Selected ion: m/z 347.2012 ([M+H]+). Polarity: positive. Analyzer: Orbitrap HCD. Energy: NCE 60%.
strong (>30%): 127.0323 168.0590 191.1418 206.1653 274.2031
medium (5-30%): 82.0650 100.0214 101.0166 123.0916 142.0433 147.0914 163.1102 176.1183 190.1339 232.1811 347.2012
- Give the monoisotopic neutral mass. 346.1940
- Precursor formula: C17H27N6S+
- Label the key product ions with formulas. 206.1653 C12H20N3+; 191.1418 C11H17N3+; 176.1183 C10H14N3+; 168.0590 C7H10N3S+; 127.0323 C5H7N2S+
- What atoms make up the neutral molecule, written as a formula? C17H26N6S
- Calc. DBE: 8
- Enter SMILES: Cc1nsc(N2CCN(c3nc(C(C)(C)C)nc(C)c3C)CC2)n1
- State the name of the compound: 2-tert-butyl-4,5-dimethyl-6-[4-(3-methyl-1,2,4-thiadiazol-5-yl)piperazin-1-yl]pyrimidine
